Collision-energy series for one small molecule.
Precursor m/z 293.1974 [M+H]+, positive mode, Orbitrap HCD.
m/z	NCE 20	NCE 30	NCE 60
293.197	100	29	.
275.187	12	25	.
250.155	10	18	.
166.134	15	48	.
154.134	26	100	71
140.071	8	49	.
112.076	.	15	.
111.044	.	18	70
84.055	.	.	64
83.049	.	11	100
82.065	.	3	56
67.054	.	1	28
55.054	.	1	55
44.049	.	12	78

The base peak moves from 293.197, C15H25N4O2+, at the lowest energy to 83.049, C5H7O+, at the highest.
Fragments: 275.187 C15H23N4O+; 250.155 C13H20N3O2+; 166.134 C9H16N3+; 154.134 C8H16N3+; 140.071 C7H10NO2+; 112.076 C6H10NO+; 111.044 C6H7O2+; 84.055 C3H6N3+
Formula: C15H24N4O2
Smiles: CC(C)CCn1ccc(NC(=O)C23CNCC2COC3)n1
